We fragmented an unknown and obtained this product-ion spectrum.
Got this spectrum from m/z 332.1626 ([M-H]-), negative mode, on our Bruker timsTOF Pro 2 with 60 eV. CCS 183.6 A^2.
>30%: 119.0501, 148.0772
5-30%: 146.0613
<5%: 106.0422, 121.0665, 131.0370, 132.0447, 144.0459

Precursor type [M-H]-; M(neutral) = 332.1626 + 1.0073 = 333.1699 Da.
Mass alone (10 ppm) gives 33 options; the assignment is C17H23N3O4, error +3.1 ppm, RDBE 8.
How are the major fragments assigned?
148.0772 C9H10NO-, loss of C8H12N2O3
146.0613 C9H8NO-, loss of C8H14N2O3
144.0459 C9H6NO-, loss of C8H16N2O3
121.0665 C8H9O-, loss of C9H13N3O3
119.0501 C8H7O-, loss of C9H15N3O3
Which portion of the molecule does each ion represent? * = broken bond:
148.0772 *N1CCc2ccc(O)cc2C1
146.0613 *N1CCc2ccc(O)cc2C1
Candidate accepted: O=C(CCNC(=O)N1CCc2ccc(O)cc2C1)N1CCOCC1, C17H23N3O4.
